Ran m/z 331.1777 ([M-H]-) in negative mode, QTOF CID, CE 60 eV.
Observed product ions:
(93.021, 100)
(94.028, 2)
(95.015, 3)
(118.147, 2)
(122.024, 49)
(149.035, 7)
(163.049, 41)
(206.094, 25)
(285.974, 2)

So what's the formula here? C17H24N4O3
Assigned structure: C1CCCC(NC(=O)N2CCN(C(=O)c3ccc(O)nc3)CC2)C1
